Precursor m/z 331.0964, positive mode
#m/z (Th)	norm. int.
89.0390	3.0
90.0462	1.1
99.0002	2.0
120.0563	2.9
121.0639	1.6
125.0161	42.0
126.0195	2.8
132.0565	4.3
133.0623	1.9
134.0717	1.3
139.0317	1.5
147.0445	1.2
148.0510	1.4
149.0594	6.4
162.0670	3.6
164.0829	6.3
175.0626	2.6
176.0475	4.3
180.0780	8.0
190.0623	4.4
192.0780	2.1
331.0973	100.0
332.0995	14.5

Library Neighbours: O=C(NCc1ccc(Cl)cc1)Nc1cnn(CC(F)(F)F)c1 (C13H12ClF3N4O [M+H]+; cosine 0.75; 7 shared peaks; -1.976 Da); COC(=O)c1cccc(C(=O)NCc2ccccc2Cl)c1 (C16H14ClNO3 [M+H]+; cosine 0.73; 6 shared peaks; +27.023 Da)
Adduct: [M+H]+
Formula: C16H15ClN4O2
Precursor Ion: C16H16ClN4O2+
Smiles: COc1c(C(=O)NCc2ccccc2Cl)cnc2c1cnn2C
Name: N-[(2-chlorophenyl)methyl]-4-methoxy-1-methyl-1H-pyrazolo[3,4-b]pyridine-5-carboxamide
Instrument: Bruker timsTOF Pro 2
Collision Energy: 20/40/60 eV combined
Ccs: 177.3
